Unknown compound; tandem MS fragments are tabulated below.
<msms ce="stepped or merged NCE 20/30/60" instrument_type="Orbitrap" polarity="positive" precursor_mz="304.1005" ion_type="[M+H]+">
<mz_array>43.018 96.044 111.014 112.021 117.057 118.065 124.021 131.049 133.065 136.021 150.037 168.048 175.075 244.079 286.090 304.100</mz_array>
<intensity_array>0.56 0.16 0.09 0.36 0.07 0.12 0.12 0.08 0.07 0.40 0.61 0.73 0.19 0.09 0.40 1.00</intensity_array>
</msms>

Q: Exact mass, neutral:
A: 303.0929
Q: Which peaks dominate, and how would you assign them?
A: 286.090 C16H16NO2S+, 168.048 C8H10NOS+, 150.037 C8H8NS+, 136.021 C7H6NS+, 43.018 C2H3O+
Q: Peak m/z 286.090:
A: C16H16NO2S+
Q: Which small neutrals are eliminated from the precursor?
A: H2O (water) to 286.090
Q: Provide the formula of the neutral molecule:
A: C16H17NO3S
Q: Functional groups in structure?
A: ketone, alcohol, thioether, benzene ring, pyridine
Q: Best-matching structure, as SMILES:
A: CC(=O)c1ccc(OCC(O)CSc2ccccn2)cc1
